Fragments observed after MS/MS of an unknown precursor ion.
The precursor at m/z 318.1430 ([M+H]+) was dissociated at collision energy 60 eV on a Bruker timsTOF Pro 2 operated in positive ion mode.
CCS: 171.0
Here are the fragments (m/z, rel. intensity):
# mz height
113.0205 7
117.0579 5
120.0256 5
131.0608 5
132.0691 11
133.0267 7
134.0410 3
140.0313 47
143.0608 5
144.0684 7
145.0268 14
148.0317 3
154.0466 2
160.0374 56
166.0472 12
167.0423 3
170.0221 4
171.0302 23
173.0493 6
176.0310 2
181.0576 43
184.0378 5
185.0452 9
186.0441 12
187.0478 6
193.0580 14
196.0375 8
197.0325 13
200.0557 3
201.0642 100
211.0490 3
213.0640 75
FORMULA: C14H18F3N3O2
SMILES: Cn1c(CNC(C)(CO)CO)nc2cc(C(F)(F)F)ccc21
